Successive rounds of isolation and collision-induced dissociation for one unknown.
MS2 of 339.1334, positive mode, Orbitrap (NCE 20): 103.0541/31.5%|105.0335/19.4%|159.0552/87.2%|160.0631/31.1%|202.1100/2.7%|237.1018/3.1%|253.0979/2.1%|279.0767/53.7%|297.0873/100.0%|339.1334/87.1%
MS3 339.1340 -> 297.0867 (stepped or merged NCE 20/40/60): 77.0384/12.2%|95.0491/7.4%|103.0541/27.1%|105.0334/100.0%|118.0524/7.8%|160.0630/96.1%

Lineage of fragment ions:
C19H19N2O4+ -(C3H6)-> C16H13N2O4+
1. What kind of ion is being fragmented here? [M+H]+
2. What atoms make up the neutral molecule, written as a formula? C19H18N2O4
3. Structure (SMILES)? c1cc(OCc2nnc(-c3ccccc3)o2)ccc1C(=O)OCCC
4. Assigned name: propyl 4-[(5-phenyl-1,3,4-oxadiazol-2-yl)methoxy]benzoate
